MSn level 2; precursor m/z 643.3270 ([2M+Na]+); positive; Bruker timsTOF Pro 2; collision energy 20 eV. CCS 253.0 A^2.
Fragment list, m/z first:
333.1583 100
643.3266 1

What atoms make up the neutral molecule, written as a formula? C19H22N2O2. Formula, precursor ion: C38H44N4NaO4+.
